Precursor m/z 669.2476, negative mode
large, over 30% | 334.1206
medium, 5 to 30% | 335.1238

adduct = [2M-H]-
formula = C19H17N3O3
fragments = 334.1206 C19H16N3O3-
instrument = Bruker timsTOF Pro 2
collision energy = 20 eV
ccs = 245.6
